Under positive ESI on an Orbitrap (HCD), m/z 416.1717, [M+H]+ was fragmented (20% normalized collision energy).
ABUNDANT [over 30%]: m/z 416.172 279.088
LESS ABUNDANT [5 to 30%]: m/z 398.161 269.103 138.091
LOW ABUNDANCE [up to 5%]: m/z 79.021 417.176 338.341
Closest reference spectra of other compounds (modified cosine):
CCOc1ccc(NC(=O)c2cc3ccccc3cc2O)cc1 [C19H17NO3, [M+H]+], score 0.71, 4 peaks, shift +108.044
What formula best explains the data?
C23H21N5O3
Note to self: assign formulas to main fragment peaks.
398.161 C23H20N5O2+; 279.088 C15H11N4O2+; 269.103 C14H13N4O2+; 138.091 C8H12NO+
Give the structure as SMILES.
c1ccccc1NC(=O)c1ccc2nnc(CC(=O)Nc3ccc(OCC)cc3)n2c1
Q: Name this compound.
3-{[(4-ETHOXYPHENYL)CARBAMOYL]METHYL}-N-PHENYL-[1,2,4]TRIAZOLO[4,3-A]PYRIDINE-6-CARBOXAMIDE
